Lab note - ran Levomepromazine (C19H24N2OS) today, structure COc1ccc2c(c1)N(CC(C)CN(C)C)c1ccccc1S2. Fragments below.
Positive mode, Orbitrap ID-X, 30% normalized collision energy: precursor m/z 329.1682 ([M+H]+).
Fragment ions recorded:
| m/z | rel. int. |
|---|---|
| 58.0649 | 65 |
| 100.1118 | 100 |
| 242.0635 | 11 |
| 284.1107 | 4 |
| 329.1688 | 7 |
